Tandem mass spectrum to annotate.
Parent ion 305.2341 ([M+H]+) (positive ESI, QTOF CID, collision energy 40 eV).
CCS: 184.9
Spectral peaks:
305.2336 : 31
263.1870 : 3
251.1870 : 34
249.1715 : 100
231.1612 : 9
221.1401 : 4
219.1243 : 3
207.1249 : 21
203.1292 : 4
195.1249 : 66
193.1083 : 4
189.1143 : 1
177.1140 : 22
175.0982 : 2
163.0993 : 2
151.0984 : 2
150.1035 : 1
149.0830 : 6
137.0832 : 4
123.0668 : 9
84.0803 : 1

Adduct [M+H]+ -> M = 305.2341 - 1.0073 = 304.2268 Da
Entry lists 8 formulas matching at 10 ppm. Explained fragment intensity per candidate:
C17H28N4O +1.7 ppm, 66%
C14H29FN4O2 -2.1 ppm, 2%
C17H36S2 +3.2 ppm, 48%
C10H25FN10 +6.8 ppm, 1%
The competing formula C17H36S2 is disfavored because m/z 177.1140, explained by C17H28N4O as C9H13N4+, is not a subformula ion of it.
Final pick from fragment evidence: C17H28N4O, at +1.7 ppm, RDBE 6.
Product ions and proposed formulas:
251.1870 C13H23N4O+, loss of C4H6
249.1715 C13H21N4O+, loss of butene (C4H8)
231.1612 C13H19N4+, loss of C4H10O
207.1249 C10H15N4O+, loss of C7H14
195.1249 C9H15N4O+, loss of C8H14
177.1140 C9H13N4+, loss of C8H16O
123.0668 C5H7N4+, loss of C12H22O
Bond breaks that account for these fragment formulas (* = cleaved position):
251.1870 *Nc1cc(N2CCC(OC(C)(C)C)CC2)ncn1
249.1715 *Nc1cc(N2CCC(OC(C)(C)C)CC2)ncn1
231.1612 *C1CCN(c2cc(NCC3CC3)ncn2)CC1
207.1249 *CNc1cc(N2CCC(O*)CC2)ncn1
Confirmed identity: 6-[4-(tert-butoxy)piperidin-1-yl]-N-(cyclopropylmethyl)pyrimidin-4-amine, C17H28N4O, CC(C)(C)OC1CCN(c2cc(NCC3CC3)ncn2)CC1
